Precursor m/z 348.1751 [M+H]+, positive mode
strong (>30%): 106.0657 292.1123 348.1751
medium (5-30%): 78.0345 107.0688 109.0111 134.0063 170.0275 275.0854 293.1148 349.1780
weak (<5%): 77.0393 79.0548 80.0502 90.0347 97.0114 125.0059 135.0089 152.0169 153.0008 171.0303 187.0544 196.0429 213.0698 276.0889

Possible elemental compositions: C18H25N3O2S (+3.1 ppm), C20H23F2NO2 (-5.4 ppm), C19H26NO3P (+8.0 ppm), C10H24ClF2N7O2 (+8.7 ppm); 48 CHNOPSFCl formulas within 10 ppm
Write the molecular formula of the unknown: C18H25N3O2S
Precursor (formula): C18H26N3O2S+
Total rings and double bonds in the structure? 8
Enter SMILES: CC(NCc1ccccc1S(=O)(=O)NC(C)(C)C)c1ccccn1
Instrument: Bruker timsTOF Pro 2
Energy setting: stepped 20/40/60 eV
Collision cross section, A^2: 183.1
